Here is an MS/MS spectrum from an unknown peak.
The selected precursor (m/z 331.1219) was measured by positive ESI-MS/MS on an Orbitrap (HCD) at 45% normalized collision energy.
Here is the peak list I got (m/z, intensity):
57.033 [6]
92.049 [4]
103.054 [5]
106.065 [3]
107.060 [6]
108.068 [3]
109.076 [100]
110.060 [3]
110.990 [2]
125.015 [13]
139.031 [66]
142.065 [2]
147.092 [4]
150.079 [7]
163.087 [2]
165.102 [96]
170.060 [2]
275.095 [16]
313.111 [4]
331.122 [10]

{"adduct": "[M+H]+", "formula": "C18H19ClN2O2", "smiles": "CCC(=O)Nc1ccc(NC(=O)CCc2ccccc2Cl)cc1", "name": "3-(2-chlorophenyl)-N-[4-(propionylamino)phenyl]propanamide"}
